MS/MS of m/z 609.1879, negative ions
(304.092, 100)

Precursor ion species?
[2M-H]-
Neutral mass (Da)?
305.0987
Identify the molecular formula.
C12H14F3N3O3
Instrument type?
Bruker timsTOF Pro 2
Which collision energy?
20 eV
Collision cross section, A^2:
234.6
